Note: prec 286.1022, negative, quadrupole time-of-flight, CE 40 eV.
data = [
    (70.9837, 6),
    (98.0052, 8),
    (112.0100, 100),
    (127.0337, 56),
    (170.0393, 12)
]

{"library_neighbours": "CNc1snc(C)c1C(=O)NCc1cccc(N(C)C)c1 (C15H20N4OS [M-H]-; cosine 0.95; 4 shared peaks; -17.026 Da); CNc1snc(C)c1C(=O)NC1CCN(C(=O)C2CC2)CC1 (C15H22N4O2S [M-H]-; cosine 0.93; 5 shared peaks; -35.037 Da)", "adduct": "[M-H]-", "neutral_mass": "287.1092", "formula": "C15H17N3OS", "fragments": "170.0393 C6H8N3OS-; 127.0337 C5H7N2S-; 112.0100 C4H4N2S-", "groups": "amide; benzene ring", "smiles": "CNc1snc(C)c1C(=O)NC1CCc2ccccc21"}
